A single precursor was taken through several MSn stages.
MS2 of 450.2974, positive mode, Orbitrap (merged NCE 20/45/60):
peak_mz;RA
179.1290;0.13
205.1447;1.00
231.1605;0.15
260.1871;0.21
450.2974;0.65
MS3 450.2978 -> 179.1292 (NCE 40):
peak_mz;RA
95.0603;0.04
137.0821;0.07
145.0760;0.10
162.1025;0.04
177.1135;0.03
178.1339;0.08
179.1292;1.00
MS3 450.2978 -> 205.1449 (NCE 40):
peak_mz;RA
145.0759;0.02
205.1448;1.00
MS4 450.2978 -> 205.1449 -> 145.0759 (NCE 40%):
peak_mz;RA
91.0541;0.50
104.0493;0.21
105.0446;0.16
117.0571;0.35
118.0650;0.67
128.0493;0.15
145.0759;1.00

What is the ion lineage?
C25H36N7O+ -(C16H21N3O)-> C9H15N4+
C25H36N7O+ -(C14H19N3O)-> C11H17N4+ -(C2H8N2)-> C9H9N2+
Adduct: [M+H]+
Formula: C25H35N7O
Smiles: Cc1cc(N2CCCC2)nc(N2CCN(CC(=O)N3CCN(c4ccccc4)CC3)CC2)n1
Name: 2-{4-[4-methyl-6-(pyrrolidin-1-yl)pyrimidin-2-yl]piperazin-1-yl}-1-(4-phenylpiperazin-1-yl)ethan-1-one
